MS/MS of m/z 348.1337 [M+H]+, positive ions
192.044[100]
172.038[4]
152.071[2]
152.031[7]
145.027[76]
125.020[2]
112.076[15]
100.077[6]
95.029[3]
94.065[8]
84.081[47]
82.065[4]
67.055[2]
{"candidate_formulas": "C10H15F2N9O3 (-0.5 ppm), C13H27Cl2NO5 (-0.6 ppm), C15H17F4N3O2 (+2.1 ppm); 77 CHNOPSFCl formulas within 10 ppm", "formula": "C15H17F4N3O2", "fragments": "112.076 C6H10NO+; 94.065 C6H8N+; 84.081 C5H10N+", "name": "1-(2-{[2-fluoro-5-(trifluoromethyl)phenyl]amino}acetyl)piperidine-3-carboxamide", "smiles": "NC(=O)C1CCCN(C(=O)CNc2cc(C(F)(F)F)ccc2F)C1", "instrument": "Bruker timsTOF Pro 2", "collision_energy": "60 eV", "ccs": "173.5"}
